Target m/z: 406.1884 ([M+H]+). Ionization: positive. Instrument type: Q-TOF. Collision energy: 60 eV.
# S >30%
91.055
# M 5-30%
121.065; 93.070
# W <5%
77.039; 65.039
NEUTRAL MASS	405.1801
PRECURSOR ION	C22H24N5O3+
FRAGMENTS	121.065 C8H9O+, 93.070 C7H9+, 91.055 C7H7+
DIAGNOSTIC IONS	91.055 = benzyl/tropylium
FORMULA	C22H23N5O3
RDBE	14
GROUPS	methoxy, benzene ring, pyridine, imidazole, pyrimidine
NAME	3-butyl-7-[(2-methoxyphenyl)methyl]-8-(pyridin-2-yl)-2,3,6,7-tetrahydro-1H-purine-2,6-dione
SMILES	c1cccc(Cn2c(-c3ccccn3)nc3c2c(=O)[nH]c(=O)n3CCCC)c1OC
